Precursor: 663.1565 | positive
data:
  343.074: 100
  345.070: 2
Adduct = [2M+Na]+
Formula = C15H16N2O4S
Instrument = Bruker timsTOF Pro 2
Collision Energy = 20 eV
Ccs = 232.6
